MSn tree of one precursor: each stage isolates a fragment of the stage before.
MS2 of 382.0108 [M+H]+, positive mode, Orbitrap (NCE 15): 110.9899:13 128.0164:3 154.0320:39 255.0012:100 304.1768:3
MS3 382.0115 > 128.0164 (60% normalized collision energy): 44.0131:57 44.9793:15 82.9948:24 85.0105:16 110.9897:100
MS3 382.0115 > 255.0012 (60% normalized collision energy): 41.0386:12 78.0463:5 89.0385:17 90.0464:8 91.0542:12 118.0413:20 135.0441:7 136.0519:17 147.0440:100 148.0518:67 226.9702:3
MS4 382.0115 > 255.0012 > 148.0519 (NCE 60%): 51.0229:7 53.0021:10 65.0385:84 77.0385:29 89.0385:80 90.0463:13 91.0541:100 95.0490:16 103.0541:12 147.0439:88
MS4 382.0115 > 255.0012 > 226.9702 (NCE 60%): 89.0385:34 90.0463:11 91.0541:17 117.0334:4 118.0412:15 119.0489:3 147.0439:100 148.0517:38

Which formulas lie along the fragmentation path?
C16H17BrNO3S+ -(C11H11BrO2)-> C5H6NOS+
C16H17BrNO3S+ -(C5H5NOS)-> C11H12BrO2+ -(C2H4Br)-> C9H8O2+
C16H17BrNO3S+ -(C5H5NOS)-> C11H12BrO2+ -(C2H4)-> C9H8BrO2+
Question: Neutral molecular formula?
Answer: C16H16BrNO3S
Question: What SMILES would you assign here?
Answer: CC(NC(=O)c1cccs1)c1cc2c(cc1Br)OCCCO2
